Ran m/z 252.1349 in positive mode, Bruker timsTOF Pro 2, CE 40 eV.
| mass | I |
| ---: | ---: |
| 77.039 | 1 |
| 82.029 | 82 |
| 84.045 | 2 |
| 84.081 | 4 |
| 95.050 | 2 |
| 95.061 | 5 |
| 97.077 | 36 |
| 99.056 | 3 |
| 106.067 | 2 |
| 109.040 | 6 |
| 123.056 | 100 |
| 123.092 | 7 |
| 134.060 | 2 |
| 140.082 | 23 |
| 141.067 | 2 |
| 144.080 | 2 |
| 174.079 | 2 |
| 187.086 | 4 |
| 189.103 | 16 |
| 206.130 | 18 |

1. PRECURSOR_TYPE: [M+H]+
2. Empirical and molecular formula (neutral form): C12H17N3O3
3. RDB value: 6
4. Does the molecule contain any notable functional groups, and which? carboxylic acid, amide, pyrazole
5. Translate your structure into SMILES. O=C(NC1(C(=O)O)CCCC1)c1cnn(C)c1C
